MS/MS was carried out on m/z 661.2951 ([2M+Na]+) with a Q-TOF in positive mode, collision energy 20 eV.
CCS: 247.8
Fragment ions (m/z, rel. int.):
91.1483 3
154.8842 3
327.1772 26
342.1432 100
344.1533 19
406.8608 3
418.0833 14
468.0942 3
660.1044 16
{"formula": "C16H21N3O4", "rdbe": "8"}
